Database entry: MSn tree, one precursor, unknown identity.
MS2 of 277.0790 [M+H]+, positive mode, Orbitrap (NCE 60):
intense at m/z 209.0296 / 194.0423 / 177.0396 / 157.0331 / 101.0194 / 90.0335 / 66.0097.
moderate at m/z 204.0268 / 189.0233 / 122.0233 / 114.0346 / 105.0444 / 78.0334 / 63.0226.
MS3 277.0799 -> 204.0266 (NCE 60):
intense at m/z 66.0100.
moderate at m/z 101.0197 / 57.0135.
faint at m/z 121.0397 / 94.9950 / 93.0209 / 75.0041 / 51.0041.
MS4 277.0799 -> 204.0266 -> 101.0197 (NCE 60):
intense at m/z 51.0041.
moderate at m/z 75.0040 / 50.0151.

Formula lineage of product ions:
C11H12F3N2O3+ -(C3H7NO)-> C8H5F3NO2+
{"formula": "C11H11F3N2O3", "smiles": "O=C(c1ccnc(OCC(F)(F)F)c1)N1CC(O)C1"}
